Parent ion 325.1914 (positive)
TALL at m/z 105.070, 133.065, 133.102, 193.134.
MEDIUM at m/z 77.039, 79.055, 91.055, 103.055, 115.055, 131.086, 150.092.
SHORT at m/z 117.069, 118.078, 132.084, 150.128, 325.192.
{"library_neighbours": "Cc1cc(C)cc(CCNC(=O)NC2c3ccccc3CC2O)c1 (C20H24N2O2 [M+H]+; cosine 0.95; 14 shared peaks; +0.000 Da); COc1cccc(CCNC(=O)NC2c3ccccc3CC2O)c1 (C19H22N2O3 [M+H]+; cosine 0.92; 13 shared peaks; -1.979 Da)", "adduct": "[M+H]+", "neutral_mass": "324.1838", "candidate_formulas": "C12H26ClFN6O (+0.2 ppm), C20H24N2O2 (+1.1 ppm), C12H29ClN6S (-6.7 ppm), C13H29N2O5P (+8.4 ppm), C18H23F3N2 (+8.6 ppm); 28 CHNOPSFCl formulas within 10 ppm", "formula": "C20H24N2O2", "diagnostic_ions": "91.055 = benzyl/tropylium, 77.039 = phenyl", "groups": "alcohol; urea; benzene ring", "smiles": "Cc1ccc(CCNC(=O)NC2c3ccccc3CC2O)c(C)c1", "name": "1-[2-(2,4-dimethylphenyl)ethyl]-3-[(1S,2R)-2-hydroxy-2,3-dihydro-1H-inden-1-yl]urea", "instrument": "Bruker timsTOF Pro 2", "collision_energy": "20/40/60 eV combined", "ccs": "171.0"}
